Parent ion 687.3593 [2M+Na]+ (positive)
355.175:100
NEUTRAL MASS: 332.1848
FORMULA: C17H24N4O3
INSTRUMENT: Bruker timsTOF Pro 2
COLLISION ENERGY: 60 eV
CCS: 255.9
